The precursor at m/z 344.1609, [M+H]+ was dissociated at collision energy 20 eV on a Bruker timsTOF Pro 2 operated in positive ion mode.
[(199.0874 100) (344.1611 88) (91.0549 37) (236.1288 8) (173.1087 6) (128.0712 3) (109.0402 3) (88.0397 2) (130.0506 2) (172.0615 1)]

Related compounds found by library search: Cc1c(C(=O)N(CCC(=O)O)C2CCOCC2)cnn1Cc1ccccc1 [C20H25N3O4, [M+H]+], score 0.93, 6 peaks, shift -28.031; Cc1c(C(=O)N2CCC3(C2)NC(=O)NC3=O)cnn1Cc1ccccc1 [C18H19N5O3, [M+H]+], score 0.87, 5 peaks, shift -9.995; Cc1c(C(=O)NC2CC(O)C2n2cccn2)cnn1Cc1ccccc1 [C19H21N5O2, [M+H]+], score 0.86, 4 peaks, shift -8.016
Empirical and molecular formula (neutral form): C18H21N3O4
Report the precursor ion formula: C18H22N3O4+
What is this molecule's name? 2-[4-(1-benzyl-5-methyl-1H-pyrazole-4-carbonyl)morpholin-2-yl]acetic acid
Identify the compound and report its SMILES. Cc1c(C(=O)N2CCOC(CC(=O)O)C2)cnn1Cc1ccccc1
